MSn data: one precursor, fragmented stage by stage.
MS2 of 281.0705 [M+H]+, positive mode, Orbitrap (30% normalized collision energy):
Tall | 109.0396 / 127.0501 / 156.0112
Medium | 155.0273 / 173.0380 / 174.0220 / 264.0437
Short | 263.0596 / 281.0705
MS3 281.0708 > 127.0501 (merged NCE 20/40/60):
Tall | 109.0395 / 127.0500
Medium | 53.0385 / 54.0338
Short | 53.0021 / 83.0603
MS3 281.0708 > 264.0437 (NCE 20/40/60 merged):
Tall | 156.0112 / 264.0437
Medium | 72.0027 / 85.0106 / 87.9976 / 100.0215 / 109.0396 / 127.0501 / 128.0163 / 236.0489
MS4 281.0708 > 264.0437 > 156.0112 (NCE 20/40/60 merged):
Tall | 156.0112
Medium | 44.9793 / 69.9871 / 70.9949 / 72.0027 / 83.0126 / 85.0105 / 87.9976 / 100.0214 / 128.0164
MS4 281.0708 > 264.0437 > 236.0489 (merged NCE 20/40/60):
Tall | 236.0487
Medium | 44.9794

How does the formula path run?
C11H13N4O3S+ -(H3N)-> C11H10N3O3S+ -(C5H4N2O)-> C6H6NO2S+
C11H13N4O3S+ -(H3N)-> C11H10N3O3S+ -(CO)-> C10H10N3O2S+
FORMULA	C11H12N4O3S
SMILES	C(=O)(NCc1nc(C)c(C(=O)O)s1)c1cc(C)[nH]n1
